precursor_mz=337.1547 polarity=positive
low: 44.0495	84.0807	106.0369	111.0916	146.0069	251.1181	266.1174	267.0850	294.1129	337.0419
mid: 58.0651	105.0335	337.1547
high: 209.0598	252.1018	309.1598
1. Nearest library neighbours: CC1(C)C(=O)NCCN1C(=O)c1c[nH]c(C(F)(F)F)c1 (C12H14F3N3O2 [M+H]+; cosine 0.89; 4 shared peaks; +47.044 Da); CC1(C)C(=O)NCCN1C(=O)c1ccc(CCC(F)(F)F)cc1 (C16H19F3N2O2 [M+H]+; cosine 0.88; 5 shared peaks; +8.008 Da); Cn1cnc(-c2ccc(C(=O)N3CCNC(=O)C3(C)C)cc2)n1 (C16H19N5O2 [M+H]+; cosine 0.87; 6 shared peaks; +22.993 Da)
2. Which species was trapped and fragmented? [M+H]+
3. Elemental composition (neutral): C20H20N2O3
4. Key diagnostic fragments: 105.0335 = benzoyl
5. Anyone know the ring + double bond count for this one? 12
6. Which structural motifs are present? amide; lactam; ketone; benzene ring; piperazine
7. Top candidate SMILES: CC1(C)C(=O)NCCN1C(=O)c1ccc(C(=O)c2ccccc2)cc1
8. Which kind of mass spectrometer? Orbitrap ID-X
9. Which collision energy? 20% (normalized)
